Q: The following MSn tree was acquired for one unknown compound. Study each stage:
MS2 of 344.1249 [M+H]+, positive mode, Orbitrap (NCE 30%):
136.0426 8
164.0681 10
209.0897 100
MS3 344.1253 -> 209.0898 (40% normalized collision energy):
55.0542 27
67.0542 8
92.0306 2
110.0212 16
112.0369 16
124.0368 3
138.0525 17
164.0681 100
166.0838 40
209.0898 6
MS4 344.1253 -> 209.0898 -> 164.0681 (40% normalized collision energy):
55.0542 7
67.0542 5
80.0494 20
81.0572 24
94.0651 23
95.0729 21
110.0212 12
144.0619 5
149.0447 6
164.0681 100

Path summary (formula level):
C12H21F3N3O3S+ -(C4H9NO2S)-> C8H12F3N2O+ -(CH3NO)-> C7H9F3N+
Which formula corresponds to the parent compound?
C12H20F3N3O3S
SMILES:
O=C(NCC1CCN(CC(F)(F)F)C1)N1CCS(=O)(=O)CC1
